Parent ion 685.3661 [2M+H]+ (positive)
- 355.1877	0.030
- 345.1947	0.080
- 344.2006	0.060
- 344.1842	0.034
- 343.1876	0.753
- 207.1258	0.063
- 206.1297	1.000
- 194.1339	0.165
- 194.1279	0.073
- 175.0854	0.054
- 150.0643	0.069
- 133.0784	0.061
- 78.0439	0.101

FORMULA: C17H22N6O2
FRAGMENTS: 343.1876 C17H23N6O2+, 206.1297 C11H16N3O+, 194.1279 C10H16N3O+
SMILES: Cc1cc(C(=O)NCC2CCC(=O)N(C)C2c2cnn(C)c2)cnn1
INSTRUMENT: Bruker timsTOF Pro 2
COLLISION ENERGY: 40 eV
